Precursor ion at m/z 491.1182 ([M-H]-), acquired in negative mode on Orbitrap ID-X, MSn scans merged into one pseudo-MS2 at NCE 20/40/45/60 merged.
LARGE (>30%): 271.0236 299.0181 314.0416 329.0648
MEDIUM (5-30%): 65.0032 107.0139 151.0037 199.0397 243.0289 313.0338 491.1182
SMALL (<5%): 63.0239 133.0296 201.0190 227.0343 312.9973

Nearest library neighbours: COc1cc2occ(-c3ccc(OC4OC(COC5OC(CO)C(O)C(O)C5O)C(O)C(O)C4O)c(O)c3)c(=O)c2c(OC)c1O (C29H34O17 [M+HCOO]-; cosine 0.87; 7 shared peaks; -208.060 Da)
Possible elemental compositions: C15H29Cl2F3N2O8 (+0.3 ppm), C23H24O12 (-2.6 ppm), C20H19ClF2N8O3 (+3.7 ppm), C27H25ClN2O3S (-4.0 ppm); 238 CHNOPSFCl formulas within 5 ppm
Identify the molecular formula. C23H24O12
What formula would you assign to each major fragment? 329.0648 C17H13O7-; 314.0416 C16H10O7-; 313.0338 C16H9O7-; 271.0236 C14H7O6-; 243.0289 C13H7O5-; 151.0037 C7H3O4-; 107.0139 C6H3O2-; 65.0032 C4HO-
Ring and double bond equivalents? 12
Predicted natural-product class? Shikimates and Phenylpropanoids; Flavonoids; Flavones
Predicted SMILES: COc1cc(-c2cc(=O)c3c(OC4OC(CO)C(O)C(O)C4O)cc(O)cc3o2)cc(OC)c1O
Identified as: Tricin 5-glucoside
Which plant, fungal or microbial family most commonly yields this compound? Poaceae
